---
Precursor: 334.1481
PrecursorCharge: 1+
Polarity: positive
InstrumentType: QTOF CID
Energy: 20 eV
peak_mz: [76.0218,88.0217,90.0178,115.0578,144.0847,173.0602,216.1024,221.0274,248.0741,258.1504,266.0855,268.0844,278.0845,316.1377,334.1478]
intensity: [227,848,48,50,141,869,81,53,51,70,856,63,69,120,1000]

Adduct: [M+H]+
Candidate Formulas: C9H25FN5O3PS (+2.5 ppm), C18H23NO3S (+2.9 ppm), C18H20FNO4 (+9.6 ppm); 44 CHNOPSFCl formulas within 10 ppm
Formula: C18H23NO3S
Fragments: 266.0855 C13H16NO3S+; 173.0602 C11H9O2+; 88.0217 C3H6NS+
Groups: amide, benzene ring, furan
Smiles: CCc1ccc2occ(C(=O)N3CCS(=O)C(C)(C)CC3)c2c1
